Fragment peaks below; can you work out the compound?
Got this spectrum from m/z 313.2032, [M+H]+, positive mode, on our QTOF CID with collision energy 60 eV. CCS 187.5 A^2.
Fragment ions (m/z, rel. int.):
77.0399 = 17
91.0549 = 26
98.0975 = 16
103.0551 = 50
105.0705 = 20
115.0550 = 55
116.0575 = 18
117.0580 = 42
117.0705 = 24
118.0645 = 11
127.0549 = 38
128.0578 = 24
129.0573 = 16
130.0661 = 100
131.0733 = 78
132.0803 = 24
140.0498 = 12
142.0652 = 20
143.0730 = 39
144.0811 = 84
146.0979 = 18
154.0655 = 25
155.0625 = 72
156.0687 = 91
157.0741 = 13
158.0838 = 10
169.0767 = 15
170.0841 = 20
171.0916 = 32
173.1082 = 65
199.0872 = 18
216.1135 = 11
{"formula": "C18H24N4O", "smiles": "Cc1ccc(C(=O)NC2(C)CCNCC2)cc1-c1cnn(C)c1"}
